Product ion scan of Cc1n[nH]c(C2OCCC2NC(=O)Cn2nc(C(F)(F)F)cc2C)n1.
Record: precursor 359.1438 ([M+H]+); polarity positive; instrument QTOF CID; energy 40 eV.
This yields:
96.056	8	C4H6N3+
110.035	14	C4H4N3O+
110.072	11	C5H8N3+
122.072	14	C6H8N3+
124.087	100	C6H10N3+
134.072	17
139.098	35	C6H11N4+
143.042	28	C6H5F2N2+
151.098	98	C7H11N4+
152.082	34	C7H10N3O+
161.083	18	C8H9N4+
163.048	82	C6H6F3N2+
163.098	17	C8H11N4+
171.037	12
173.083	13	C9H9N4+
177.078	10	C8H9N4O+
188.064	8
191.043	19	C7H6F3N2O+
191.093	10	C9H11N4O+
323.123	8	C14H14F3N6+
CCS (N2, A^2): 170.8
